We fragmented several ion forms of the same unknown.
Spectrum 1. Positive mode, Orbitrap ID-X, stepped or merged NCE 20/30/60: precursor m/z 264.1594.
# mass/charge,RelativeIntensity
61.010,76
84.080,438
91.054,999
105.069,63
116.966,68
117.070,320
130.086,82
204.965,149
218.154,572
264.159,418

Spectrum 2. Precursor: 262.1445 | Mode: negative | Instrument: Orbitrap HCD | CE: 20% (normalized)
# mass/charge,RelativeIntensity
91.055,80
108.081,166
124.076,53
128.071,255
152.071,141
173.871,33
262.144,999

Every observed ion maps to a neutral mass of 263.1521 from 264.1594 as [M+H]+, 263.1518 from 262.1445 as [M-H]-.
Deduce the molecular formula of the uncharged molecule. C15H21NO3
Peak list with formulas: from the [M+H]+ precursor, 218.154 C14H20NO+; 130.086 C6H12NO2+; 117.070 C9H9+; 91.054 C7H7+; 84.080 C5H10N+
Please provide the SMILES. O=C(O)C1(NC(CO)Cc2ccccc2)CCCC1
